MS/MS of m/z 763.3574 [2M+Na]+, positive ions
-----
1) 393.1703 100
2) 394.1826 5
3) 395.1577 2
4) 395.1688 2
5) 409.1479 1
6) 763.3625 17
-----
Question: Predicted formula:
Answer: C20H26N4OS
Question: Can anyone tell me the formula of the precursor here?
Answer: C40H52N8NaO2S2+
Question: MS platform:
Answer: Bruker timsTOF Pro 2
Question: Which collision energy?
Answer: 20 eV
Question: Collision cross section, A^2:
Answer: 275.1
